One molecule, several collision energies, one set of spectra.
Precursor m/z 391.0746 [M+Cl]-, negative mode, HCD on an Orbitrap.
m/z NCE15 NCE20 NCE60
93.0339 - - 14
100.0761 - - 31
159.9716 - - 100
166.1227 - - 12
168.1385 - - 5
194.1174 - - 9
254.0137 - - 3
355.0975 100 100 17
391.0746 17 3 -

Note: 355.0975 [C17H21Cl2N2O2-] is the top peak at low CE, replaced by 159.9716 [C6H4Cl2N-] once the energy is high.
- Identify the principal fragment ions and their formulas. 355.0975 C17H21Cl2N2O2-; 166.1227 C10H16NO-; 159.9716 C6H4Cl2N-; 100.0761 C5H10NO-; 93.0339 C6H5O-
- So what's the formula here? C17H22Cl2N2O2
- Proposed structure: CC(C)(C)C(=O)N1CCC(C(=O)Nc2ccc(Cl)c(Cl)c2)CC1
